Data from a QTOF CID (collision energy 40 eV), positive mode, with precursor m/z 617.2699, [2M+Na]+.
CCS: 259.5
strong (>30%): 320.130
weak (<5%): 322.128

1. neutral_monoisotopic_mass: 297.1399
2. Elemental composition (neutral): C15H23NO3S
3. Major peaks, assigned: 320.130 C15H23NNaO3S+
